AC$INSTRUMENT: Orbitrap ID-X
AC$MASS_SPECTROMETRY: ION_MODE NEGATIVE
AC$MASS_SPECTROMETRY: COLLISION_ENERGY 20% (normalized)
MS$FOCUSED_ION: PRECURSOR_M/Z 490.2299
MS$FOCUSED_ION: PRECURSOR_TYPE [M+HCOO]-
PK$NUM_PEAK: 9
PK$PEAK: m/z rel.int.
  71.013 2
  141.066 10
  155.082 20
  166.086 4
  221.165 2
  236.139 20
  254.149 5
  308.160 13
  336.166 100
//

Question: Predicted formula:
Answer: C22H31N5O5
Question: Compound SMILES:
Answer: C(=O)(C=[N+]=[N-])CNC(=O)C(NC(=O)C(CC(C)C)NC(=O)OCc1ccccc1)C(C)C
Question: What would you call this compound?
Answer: Z-Lvg-chn2
